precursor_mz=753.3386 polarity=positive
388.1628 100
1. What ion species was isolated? [2M+Na]+
2. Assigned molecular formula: C21H23N3O3
3. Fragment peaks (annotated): 388.1628 C21H23N3NaO3+
4. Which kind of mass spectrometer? Bruker timsTOF Pro 2
5. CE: 20 eV
6. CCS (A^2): 263.9
